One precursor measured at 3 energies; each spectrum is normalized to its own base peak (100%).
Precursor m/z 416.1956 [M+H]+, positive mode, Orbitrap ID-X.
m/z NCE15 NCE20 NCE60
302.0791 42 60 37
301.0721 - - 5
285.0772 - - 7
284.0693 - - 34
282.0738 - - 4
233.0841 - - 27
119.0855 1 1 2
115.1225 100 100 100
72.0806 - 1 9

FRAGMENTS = 302.0791 C17H11F3NO+; 284.0693 C17H9F3N+; 233.0841 C16H11NO+; 115.1225 C6H15N2+
FORMULA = C23H24F3N3O
SMILES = CCN1CCN(C(c2ccc(C(F)(F)F)cc2)c2ccc3cccnc3c2O)CC1
